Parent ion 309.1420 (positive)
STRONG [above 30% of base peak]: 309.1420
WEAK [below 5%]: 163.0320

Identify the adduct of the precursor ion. [M+H]+
State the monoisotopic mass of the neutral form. 308.1347
Which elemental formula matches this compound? C19H20N2S
Substructures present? aniline nitrogen, thioether, benzene ring
Structure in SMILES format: C(C)(C)C1CN2C(=NC1c1ccccc1)Sc1ccccc12
Instrument: Orbitrap ID-X
Collision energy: NCE 20
